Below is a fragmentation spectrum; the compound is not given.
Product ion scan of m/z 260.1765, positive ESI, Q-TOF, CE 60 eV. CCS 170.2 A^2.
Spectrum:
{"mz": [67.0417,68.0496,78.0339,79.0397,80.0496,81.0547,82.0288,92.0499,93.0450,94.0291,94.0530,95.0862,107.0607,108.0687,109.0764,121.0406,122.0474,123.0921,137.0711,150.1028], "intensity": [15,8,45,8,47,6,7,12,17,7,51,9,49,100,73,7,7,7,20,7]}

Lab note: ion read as [M+H]+, so M = 260.1765 - 1.0073 = 259.1692 Da.
Got 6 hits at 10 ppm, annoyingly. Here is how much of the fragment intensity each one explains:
C12H22FN3O2 -1.5 ppm, 63%
C15H21N3O +2.9 ppm, 97%
C13H26NO2P -3.4 ppm, 20%
C14H26ClNO -4.1 ppm, 8%
C8H18FN9 +8.9 ppm, 94%
Both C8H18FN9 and C15H21N3O rationalize the MS/MS pattern to the same extent, and the correct formula is C15H21N3O (+2.9 ppm, RDBE 7).
Interpreting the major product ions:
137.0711 C7H9N2O+, loss of C8H13N
109.0764 C6H9N2+, loss of C9H13NO
108.0687 C6H8N2+, loss of C9H14NO
107.0607 C6H7N2+, loss of C9H15NO
94.0530 C5H6N2+, loss of C10H16NO
93.0450 C5H5N2+, loss of C10H17NO
80.0496 C5H6N+, loss of C10H16N2O
78.0339 C5H4N+, loss of C10H18N2O
67.0417 C4H5N+, loss of C11H17N2O
Parts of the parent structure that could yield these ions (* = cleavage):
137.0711 *C(=O)c1ccnc(NC)c1
109.0764 *c1ccnc(NC)c1
108.0687 *c1ccnc(NC)c1
107.0607 *c1ccnc(NC)c1
With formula C15H21N3O, the structure that explains the spectrum is CNc1cc(C(=O)N2CC3CCCCC3C2)ccn1.
